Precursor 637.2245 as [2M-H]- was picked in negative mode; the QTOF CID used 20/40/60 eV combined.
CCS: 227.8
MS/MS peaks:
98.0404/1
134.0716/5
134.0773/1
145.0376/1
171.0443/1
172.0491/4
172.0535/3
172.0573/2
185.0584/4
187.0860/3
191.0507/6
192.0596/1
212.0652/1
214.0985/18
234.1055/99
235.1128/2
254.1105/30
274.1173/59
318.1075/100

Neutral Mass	319.1144
Formula	C13H16F3N3O3
Fragments	318.1075 C13H15F3N3O3-; 274.1173 C12H15F3N3O-; 214.0985 C12H12N3O-; 134.0716 C7H8N3-
Smiles	CCCn1cc(C(=O)N2CCC(C(=O)O)(C(F)(F)F)C2)cn1
